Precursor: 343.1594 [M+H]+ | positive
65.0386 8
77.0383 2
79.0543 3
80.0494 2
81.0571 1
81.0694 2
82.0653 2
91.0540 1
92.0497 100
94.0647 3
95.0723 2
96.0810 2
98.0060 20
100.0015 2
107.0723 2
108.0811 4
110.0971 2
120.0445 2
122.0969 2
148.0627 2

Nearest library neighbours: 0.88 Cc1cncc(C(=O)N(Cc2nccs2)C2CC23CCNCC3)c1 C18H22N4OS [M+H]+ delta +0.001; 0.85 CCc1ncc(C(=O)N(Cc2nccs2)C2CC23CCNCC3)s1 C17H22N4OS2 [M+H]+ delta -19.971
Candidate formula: C18H22N4OS
functional_groups: amide, secondary amine, pyridine, piperidine, thiazole
Proposed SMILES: Cc1cccc(C(=O)N(Cc2nccs2)C2CC23CCNCC3)n1
Which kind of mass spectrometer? Bruker timsTOF Pro 2
CE: 60 eV
Collision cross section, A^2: 180.3
